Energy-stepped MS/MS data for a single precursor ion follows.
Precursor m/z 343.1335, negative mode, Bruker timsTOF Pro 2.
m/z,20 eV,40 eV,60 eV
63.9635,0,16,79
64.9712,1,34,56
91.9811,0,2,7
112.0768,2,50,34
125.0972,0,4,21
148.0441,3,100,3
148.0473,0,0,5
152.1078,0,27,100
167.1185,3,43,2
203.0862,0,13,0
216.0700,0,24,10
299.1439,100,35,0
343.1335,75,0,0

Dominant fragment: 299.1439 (C14H23N2O3S-) at low energy, 152.1078 (C9H14NO-) at high energy.
Precursor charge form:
[M-H]-
From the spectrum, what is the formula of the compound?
C15H24N2O5S
Name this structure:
rac-(3R,4R)-1-[(1-cyclopentanecarbonylazetidin-3-yl)sulfonyl]-4-methylpyrrolidine-3-carboxylic acid
Write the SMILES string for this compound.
CC1CN(S(=O)(=O)C2CN(C(=O)C3CCCC3)C2)CC1C(=O)O
